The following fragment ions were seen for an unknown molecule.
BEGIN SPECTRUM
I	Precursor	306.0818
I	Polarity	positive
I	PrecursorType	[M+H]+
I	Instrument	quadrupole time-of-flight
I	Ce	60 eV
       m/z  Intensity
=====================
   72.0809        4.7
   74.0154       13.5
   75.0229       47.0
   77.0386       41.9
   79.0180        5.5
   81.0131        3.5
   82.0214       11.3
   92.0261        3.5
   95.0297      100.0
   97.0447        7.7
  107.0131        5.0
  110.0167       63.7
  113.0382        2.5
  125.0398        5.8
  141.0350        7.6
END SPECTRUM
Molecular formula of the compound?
C12H16FNO5S
Enter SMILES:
CCCN(CC(=O)O)S(=O)(=O)c1ccc(OC)c(F)c1
